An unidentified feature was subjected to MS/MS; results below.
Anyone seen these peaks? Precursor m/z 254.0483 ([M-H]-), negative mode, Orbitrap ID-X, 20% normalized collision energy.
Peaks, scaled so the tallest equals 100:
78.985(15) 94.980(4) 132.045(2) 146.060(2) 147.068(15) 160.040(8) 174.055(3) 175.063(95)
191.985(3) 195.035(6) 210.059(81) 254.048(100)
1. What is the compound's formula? C11H13NO4S
2. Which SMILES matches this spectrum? CC1Cc2cc(C(=O)O)ccc2N1S(C)(=O)=O
